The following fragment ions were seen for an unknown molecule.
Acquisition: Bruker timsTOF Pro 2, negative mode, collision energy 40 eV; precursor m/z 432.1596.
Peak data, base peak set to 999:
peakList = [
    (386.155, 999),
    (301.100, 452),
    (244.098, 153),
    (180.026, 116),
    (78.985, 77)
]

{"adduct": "[M+HCOO]-", "neutral_losses": "CH2O2 (formic acid from the adduct) to 386.155", "formula": "C20H25N3O3S", "groups": "amide; sulfone; benzene ring; pyridine", "smiles": "c1(C(=O)NCCC)ccc(N2CCc3ccc(S(C)(=O)=O)cc3CC2)nc1", "name": "6-(7-methanesulfonyl-2,3,4,5-tetrahydro-1H-3-benzazepin-3-yl)-N-propylpyridine-3-carboxamide"}
